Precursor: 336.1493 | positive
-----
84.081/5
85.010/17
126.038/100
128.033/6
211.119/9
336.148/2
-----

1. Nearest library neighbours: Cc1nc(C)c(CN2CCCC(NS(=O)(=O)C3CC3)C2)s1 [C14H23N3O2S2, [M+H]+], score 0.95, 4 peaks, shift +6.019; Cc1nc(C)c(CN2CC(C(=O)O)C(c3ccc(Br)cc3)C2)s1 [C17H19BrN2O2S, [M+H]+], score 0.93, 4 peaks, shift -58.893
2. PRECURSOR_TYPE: [M+H]+
3. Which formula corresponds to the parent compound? C15H21N5O2S
4. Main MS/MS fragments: 211.119 C9H15N4O2+, 126.038 C6H8NS+, 84.081 C5H10N+
5. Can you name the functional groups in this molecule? ester; methoxy; tertiary amine; piperidine; thiazole
6. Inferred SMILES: COC(=O)c1cn(C2CCN(Cc3sc(C)nc3C)CC2)nn1
7. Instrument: Bruker timsTOF Pro 2
8. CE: 20/40/60 eV combined
9. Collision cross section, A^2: 182.2
